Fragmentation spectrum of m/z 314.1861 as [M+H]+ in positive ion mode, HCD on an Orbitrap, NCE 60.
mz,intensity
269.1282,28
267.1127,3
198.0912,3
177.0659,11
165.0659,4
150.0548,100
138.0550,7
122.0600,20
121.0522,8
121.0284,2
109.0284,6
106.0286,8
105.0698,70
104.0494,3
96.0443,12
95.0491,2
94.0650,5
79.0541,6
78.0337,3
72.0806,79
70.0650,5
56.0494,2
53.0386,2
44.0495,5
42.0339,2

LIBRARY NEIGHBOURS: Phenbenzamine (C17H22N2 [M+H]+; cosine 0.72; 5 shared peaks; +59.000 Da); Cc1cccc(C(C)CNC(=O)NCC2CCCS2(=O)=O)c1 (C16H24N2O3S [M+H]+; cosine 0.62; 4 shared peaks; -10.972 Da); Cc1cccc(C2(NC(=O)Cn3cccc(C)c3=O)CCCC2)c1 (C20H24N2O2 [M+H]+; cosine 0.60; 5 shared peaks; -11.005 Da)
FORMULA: C18H23N3O2
FRAGMENTS: 269.1282 C16H17N2O2+; 150.0548 C8H8NO2+; 122.0600 C7H8NO+; 105.0698 C8H9+; 72.0806 C4H10N+
RDBE: 9
NAME: 1-[2-(DIMETHYLAMINO)ETHYL]-N-[(3-METHYLPHENYL)METHYL]-6-OXO-1,6-DIHYDROPYRIDINE-3-CARBOXAMIDE
SMILES: Cc1cccc(CNC(=O)c2ccc(=O)n(CCN(C)C)c2)c1
